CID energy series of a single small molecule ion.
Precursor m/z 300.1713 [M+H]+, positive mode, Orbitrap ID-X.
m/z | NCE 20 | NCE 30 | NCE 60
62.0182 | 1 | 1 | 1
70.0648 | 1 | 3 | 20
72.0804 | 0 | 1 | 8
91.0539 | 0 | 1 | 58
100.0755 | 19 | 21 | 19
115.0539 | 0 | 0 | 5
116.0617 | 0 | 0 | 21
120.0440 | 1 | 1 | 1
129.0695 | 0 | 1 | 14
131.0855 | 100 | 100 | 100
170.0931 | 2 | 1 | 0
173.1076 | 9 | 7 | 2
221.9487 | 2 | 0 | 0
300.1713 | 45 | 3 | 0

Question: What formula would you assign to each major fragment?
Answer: 131.0855 C10H11+; 129.0695 C10H9+; 116.0617 C9H8+; 100.0755 C5H10NO+; 91.0539 C7H7+; 70.0648 C4H8N+
Question: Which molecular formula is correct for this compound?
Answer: C17H21N3O2
Question: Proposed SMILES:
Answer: C1CCc2cc(Cc3noc(C4CN(C)CCO4)n3)ccc21
